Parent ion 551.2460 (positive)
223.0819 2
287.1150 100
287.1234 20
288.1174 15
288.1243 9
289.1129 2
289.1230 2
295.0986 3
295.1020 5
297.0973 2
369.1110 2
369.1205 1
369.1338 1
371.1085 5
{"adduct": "[2M+Na]+", "formula": "C14H17FN2O2", "instrument": "Bruker timsTOF Pro 2", "collision_energy": "20 eV", "ccs": "224.2"}
